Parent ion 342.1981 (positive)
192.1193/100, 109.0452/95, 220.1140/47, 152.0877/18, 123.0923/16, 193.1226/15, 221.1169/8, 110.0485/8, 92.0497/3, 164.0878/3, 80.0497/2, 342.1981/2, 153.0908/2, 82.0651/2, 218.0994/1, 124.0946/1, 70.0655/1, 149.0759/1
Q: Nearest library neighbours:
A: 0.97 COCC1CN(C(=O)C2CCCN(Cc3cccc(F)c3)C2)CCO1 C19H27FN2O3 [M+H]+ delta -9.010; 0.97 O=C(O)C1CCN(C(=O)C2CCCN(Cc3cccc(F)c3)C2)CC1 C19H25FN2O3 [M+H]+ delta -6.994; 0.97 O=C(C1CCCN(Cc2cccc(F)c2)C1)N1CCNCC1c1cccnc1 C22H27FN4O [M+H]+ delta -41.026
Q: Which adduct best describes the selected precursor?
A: [M+H]+
Q: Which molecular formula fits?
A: C20H24FN3O
Q: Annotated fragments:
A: 220.1140 C13H15FNO+; 192.1193 C12H15FN+; 152.0877 C9H11FN+; 109.0452 C7H6F+; 92.0497 C6H6N+
Q: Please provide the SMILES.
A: CN(Cc1ccccn1)C(=O)C1CCCN(Cc2cccc(F)c2)C1
Q: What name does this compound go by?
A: 1-[(3-fluorophenyl)methyl]-N-methyl-N-[(pyridin-2-yl)methyl]piperidine-3-carboxamide
Q: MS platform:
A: Bruker timsTOF Pro 2
Q: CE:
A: 40 eV
Q: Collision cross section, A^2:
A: 179.8
